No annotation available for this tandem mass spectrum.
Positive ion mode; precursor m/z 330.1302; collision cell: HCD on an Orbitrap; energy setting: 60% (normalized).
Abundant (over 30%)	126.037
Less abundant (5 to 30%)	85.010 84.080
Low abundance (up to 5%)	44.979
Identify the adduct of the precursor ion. [M+H]+
What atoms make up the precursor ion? C14H24N3O2S2+
For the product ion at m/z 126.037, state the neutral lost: C8H16N2O2S
Composition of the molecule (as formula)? C14H23N3O2S2
RDBE: 5
Candidate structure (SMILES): Cc1nc(C)c(CN2CCCC(NS(=O)(=O)C3CC3)C2)s1
